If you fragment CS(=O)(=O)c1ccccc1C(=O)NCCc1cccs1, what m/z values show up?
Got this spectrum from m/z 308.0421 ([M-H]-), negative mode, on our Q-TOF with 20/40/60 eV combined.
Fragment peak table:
+++ (>30%):
155.0171 [C7H7O2S-]
++ (5-30%):
78.9868 [CH3O2S-] 63.9612 [O2S-]
+ (<5%):
308.0411 [C14H14NO3S2-]
Collision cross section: 170.3
